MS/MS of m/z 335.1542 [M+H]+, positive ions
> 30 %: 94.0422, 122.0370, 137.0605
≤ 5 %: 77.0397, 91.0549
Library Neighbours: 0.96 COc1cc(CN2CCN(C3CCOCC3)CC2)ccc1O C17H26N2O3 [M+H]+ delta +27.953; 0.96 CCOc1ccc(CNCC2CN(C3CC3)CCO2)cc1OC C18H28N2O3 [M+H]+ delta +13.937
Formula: C16H22N4O2S
Fragments: 137.0605 C8H9O2+
Rdbe: 8
Smiles: COc1ccc(CNC2CCN(c3nnc(C)s3)CC2)cc1O
Instrument: Bruker timsTOF Pro 2
Collision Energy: 60 eV
Ccs: 178.9
